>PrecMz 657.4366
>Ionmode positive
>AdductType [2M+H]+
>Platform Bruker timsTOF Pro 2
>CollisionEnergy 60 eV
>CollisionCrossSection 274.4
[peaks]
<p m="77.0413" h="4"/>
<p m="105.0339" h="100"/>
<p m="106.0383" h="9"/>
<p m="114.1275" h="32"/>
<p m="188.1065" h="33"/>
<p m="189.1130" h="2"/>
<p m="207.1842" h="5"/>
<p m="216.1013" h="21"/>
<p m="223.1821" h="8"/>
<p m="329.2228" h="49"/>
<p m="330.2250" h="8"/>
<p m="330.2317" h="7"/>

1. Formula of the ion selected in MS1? C40H57N4O4+
2. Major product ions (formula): 329.2228 C20H29N2O2+, 216.1013 C13H14NO2+, 188.1065 C12H14NO+, 114.1275 C7H16N+, 105.0339 C7H5O+
3. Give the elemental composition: C20H28N2O2
4. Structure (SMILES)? CCC1CC(C)CN1C(=O)C1CCN(C(=O)c2ccccc2)CC1
